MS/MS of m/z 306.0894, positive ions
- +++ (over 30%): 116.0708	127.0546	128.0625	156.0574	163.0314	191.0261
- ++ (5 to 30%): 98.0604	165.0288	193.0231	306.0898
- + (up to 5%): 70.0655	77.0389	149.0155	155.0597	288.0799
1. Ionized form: [M+H]+
2. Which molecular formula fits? C16H16ClNO3
3. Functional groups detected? carboxylic acid, amide, benzene ring, pyrrolidine, aryl chloride
4. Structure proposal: C1c2cc(Cl)ccc2C2C1C2C(=O)N1CCC(C(=O)O)C1
5. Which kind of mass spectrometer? Bruker timsTOF Pro 2
6. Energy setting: 20/40/60 eV combined
7. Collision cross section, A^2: 174.6
